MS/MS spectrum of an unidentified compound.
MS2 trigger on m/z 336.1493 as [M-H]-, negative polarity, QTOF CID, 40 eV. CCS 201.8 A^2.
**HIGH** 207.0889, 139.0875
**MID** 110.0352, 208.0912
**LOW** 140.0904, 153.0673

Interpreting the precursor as [M-H]- gives M = 336.1493 + 1.0073, i.e. 337.1566 Da.
formula_candidates=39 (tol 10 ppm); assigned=C15H23N5O2S; error=-2.0 ppm; rdbe=7
Identify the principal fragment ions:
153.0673 C7H9N2O2-, loss of C8H13N3S
139.0875 C7H11N2O-, loss of C8H11N3OS
110.0352 C4H4N3O-, loss of C11H18N2OS
Substructure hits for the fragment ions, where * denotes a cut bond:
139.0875 *N1CC(=O)N(CC2CC2)C1
Result: 3-(cyclopropylmethyl)-4-oxo-N-[5-(pentan-3-yl)-1,3,4-thiadiazol-2-yl]imidazolidine-1-carboxamide | C15H23N5O2S | C1CC1CN1CN(C(=O)Nc2nnc(C(CC)CC)s2)CC1=O
